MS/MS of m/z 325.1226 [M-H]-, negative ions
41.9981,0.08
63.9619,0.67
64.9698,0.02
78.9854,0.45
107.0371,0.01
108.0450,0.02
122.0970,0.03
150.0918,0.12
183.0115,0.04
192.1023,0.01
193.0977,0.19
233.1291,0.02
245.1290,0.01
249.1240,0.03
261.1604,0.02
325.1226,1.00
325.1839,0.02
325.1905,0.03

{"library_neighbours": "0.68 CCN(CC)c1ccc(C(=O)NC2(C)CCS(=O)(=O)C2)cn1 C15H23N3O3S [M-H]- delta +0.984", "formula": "C15H22N2O4S", "precursor_ion": "C15H21N2O4S-", "smiles": "CC(C)Cc1cc(C(=O)NC2(C)CCS(=O)(=O)C2)cc(=O)[nH]1", "instrument": "Orbitrap ID-X", "collision_energy": "NCE 20/45/60 merged"}
